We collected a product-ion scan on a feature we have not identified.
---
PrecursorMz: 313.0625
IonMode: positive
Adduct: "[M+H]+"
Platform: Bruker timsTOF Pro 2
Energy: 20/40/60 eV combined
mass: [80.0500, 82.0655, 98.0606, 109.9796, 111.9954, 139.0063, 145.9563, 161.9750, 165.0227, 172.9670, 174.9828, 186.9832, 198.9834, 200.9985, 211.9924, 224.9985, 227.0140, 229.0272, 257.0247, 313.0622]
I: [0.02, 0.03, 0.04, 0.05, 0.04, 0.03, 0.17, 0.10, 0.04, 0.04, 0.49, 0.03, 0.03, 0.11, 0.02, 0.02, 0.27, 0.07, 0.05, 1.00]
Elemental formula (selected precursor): C13H15Cl2N4O+. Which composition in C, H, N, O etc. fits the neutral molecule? C13H14Cl2N4O. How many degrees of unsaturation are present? 8. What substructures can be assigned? aniline nitrogen; pyridine; piperidine; aryl chloride. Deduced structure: Cc1noc(C2CCN(c3ncc(Cl)cc3Cl)CC2)n1.
